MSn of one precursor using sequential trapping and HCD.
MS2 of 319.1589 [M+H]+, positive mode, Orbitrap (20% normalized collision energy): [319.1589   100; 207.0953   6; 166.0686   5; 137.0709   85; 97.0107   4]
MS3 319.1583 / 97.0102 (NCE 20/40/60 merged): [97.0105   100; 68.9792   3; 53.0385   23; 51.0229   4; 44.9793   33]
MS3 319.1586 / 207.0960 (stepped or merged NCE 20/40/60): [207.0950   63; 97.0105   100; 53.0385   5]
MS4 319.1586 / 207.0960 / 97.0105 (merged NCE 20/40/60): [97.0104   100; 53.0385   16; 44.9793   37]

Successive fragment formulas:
C16H23N4OS+, minus C11H18N4O gives C5H5S+
FORMULA: C16H22N4OS
SMILES: Cc1nn(C)c(C)c1C(=O)NC1CCN(Cc2ccsc2)C1
